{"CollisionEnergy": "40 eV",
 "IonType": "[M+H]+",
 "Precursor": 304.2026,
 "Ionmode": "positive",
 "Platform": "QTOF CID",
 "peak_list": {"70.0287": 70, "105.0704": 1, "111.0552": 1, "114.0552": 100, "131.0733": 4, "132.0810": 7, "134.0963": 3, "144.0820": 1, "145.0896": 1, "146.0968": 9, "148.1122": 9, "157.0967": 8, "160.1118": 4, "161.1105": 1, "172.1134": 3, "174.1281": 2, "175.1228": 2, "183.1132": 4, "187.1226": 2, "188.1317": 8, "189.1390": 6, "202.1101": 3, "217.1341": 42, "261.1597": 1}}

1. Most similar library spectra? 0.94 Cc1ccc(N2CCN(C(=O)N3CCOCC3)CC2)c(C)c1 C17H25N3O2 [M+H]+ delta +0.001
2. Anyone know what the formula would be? C17H25N3O2
3. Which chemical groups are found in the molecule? aniline nitrogen, urea, benzene ring, piperazine, morpholine
4. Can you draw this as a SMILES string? C1CN(C(=O)N2CCN(c3cccc(C)c3C)CC2)CCO1
